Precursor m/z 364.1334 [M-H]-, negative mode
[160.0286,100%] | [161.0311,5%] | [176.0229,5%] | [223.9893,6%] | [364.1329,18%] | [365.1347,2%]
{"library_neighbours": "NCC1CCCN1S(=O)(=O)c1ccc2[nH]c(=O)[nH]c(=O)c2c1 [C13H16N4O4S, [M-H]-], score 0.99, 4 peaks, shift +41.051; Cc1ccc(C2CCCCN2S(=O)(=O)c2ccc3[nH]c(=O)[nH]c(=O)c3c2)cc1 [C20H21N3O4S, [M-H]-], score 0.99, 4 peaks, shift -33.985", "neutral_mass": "365.1409", "formula": "C17H23N3O4S", "fragments": "160.0286 C8H4N2O2-", "name": "N-(1-cyclohexylethyl)-N-methyl-2,4-dioxo-1,2,3,4-tetrahydroquinazoline-6-sulfonamide", "smiles": "C1CCCC(C(C)N(C)S(=O)(=O)c2ccc3[nH]c(=O)[nH]c(=O)c3c2)C1", "instrument": "Bruker timsTOF Pro 2", "collision_energy": "40 eV", "ccs": "187.3"}
